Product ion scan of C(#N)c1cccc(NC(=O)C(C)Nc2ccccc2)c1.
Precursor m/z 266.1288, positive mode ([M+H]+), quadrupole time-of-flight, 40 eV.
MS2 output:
MZ 120.0811 rel_int 100
MZ 118.0652 rel_int 10
MZ 103.0542 rel_int 7
MZ 77.0384 rel_int 7
MZ 93.0576 rel_int 6
MZ 119.0735 rel_int 2
MZ 93.0694 rel_int 2
CCS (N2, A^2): 170.6
